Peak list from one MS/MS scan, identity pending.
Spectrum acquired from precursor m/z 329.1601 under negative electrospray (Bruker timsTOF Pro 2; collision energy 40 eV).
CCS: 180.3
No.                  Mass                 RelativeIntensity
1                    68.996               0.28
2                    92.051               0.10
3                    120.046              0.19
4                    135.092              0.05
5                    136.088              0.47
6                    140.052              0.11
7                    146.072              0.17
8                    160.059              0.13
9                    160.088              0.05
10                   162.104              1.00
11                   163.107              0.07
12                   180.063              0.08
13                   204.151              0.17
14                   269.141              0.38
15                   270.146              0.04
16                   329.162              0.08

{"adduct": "[M-H]-", "formula": "C15H21F3N4O", "smiles": "FC(F)(F)CNC(=O)C1CCCN(c2nc(C)nc(C)c2C)C1"}
